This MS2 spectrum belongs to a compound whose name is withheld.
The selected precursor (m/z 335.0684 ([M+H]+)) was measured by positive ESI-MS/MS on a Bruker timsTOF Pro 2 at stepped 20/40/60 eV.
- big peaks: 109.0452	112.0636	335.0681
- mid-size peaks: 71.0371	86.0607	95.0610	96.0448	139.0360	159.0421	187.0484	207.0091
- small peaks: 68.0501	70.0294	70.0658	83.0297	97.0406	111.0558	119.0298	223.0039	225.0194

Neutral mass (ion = [M+H]+): 335.0684 - 1.0073 = 334.0611 Da.
Formula: C13H13F3N2O3S, +3.7 ppm, RDBE 7 (one of 106 candidates at 10 ppm).
Interpretation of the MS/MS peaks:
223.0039 C8H6F3O2S+, loss of C5H8N2O
207.0091 C8H6F3OS+, loss of C5H8N2O2
159.0421 C8H6F3+, loss of C5H8N2O3S
139.0360 C8H5F2+, loss of C5H9FN2O3S
112.0636 C5H8N2O+, loss of C8H6F3O2S
111.0558 C5H7N2O+, loss of C8H7F3O2S
96.0448 C5H6NO+, loss of C8H8F3NO2S
Likely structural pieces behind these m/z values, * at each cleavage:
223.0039 *S(=O)(=O)c1ccc(CC(F)(F)F)cc1
159.0421 *c1ccc(CC(F)(F)F)cc1
112.0636 *Nc1onc(C)c1C
111.0558 *Nc1onc(C)c1C
The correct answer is N-(3,4-dimethyl-1,2-oxazol-5-yl)-4-(2,2,2-trifluoroethyl)benzene-1-sulfonamide, C13H13F3N2O3S, SMILES o1nc(C)c(C)c1NS(=O)(=O)c1ccc(CC(F)(F)F)cc1.
